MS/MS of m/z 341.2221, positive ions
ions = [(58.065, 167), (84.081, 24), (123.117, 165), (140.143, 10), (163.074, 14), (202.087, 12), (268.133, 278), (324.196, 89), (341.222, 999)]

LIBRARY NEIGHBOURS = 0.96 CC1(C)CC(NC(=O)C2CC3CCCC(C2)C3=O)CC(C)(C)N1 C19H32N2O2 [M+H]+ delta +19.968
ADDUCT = [M+H]+
NEUTRAL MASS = 340.2151
FORMULA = C21H28N2O2
DIAGNOSTIC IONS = 84.081 = tetrahydropyridinium (piperidine type)
GROUPS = amide; secondary amine; benzene ring; piperidine
SMILES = CC1(C)CC(NC(=O)COc2ccc3ccccc3c2)CC(C)(C)N1
INSTRUMENT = Orbitrap ID-X
COLLISION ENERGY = NCE 20
